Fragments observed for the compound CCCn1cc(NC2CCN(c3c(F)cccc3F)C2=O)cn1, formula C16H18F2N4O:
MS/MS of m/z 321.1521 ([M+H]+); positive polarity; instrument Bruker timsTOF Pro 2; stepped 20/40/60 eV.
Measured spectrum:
| mass/charge | Abundance (%) | Ion |
| :--- | :--- | :--- |
| 83.0479 | 4 |  |
| 83.0606 | 4 | C4H7N2+ |
| 95.0606 | 8 | C5H7N2+ |
| 96.0567 | 9 |  |
| 110.0716 | 6 | C5H8N3+ |
| 122.0718 | 3 | C6H8N3+ |
| 125.0950 | 6 |  |
| 140.0313 | 5 | C7H4F2N+ |
| 142.0469 | 21 | C7H6F2N+ |
| 152.1190 | 40 |  |
| 164.1188 | 2 |  |
| 194.0417 | 3 | C10H6F2NO+ |
| 196.0577 | 4 | C10H8F2NO+ |
| 224.0997 | 3 |  |
| 262.0790 | 3 | C13H10F2N3O+ |
| 321.1530 | 100 | C16H19F2N4O+ |
Ion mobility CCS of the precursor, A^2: 177.0
